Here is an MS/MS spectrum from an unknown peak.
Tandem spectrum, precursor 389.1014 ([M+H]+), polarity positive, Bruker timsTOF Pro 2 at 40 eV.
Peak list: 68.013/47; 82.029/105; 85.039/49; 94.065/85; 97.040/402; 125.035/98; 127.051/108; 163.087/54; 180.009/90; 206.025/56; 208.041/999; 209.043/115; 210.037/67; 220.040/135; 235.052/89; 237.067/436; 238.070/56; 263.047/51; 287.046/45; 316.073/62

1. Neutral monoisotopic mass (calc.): 388.0929
2. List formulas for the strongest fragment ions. 237.067 C9H12F3N2S+, 235.052 C9H10F3N2S+, 220.040 C9H9F3NS+, 208.041 C8H9F3NS+, 206.025 C8H7F3NS+, 180.009 C6H5F3NS+, 94.065 C6H8N+, 82.029 C4H4NO+
3. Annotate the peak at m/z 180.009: C6H5F3NS+
4. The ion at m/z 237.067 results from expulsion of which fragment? C5H4N4O2
5. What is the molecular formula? C14H15F3N6O2S
6. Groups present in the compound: amide; piperidine; thiazole; trifluoromethyl
7. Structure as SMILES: NC(=O)Cn1cc(C(=O)N2CCCC(c3nc(C(F)(F)F)cs3)C2)nn1
8. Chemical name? 2-(4-{3-[4-(trifluoromethyl)-1,3-thiazol-2-yl]piperidine-1-carbonyl}-1H-1,2,3-triazol-1-yl)acetamide
